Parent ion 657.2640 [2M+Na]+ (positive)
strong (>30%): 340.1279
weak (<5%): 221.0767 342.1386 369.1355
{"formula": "C16H19N3O4", "fragments": "340.1279 C16H19N3NaO4+", "instrument": "Bruker timsTOF Pro 2", "collision_energy": "40 eV", "ccs": "245.2"}
